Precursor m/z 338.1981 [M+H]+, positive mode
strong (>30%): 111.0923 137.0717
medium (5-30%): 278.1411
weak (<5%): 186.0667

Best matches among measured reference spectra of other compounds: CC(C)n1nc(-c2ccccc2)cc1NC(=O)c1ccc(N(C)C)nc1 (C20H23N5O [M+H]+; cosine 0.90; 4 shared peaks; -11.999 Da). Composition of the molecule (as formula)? C19H23N5O. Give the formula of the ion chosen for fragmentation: C19H24N5O+. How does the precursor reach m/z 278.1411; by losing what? C3H8O. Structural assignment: Cc1nn(C)c(C)c1C(=O)Nc1cc(-c2ccccc2)nn1C(C)C. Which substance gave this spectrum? 1,3,5-trimethyl-N-[3-phenyl-1-(propan-2-yl)-1H-pyrazol-5-yl]-1H-pyrazole-4-carboxamide. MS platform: Bruker timsTOF Pro 2. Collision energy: 40 eV. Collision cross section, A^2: 190.7.
